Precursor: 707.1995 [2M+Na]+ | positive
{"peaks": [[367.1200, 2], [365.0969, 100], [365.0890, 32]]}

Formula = C15H19FN2O4S
Instrument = Bruker timsTOF Pro 2
Collision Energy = 20 eV
